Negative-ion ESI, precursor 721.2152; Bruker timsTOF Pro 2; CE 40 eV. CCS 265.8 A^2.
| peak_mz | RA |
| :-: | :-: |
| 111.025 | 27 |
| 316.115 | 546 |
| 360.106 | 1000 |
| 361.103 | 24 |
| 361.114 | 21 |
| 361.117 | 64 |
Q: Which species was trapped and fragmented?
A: [2M-H]-
Q: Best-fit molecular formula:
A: C19H17F2NO4
Q: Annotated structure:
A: c1cc(OC2CCN(C(=O)c3ccc(C(=O)O)cc3F)CC2)ccc1F
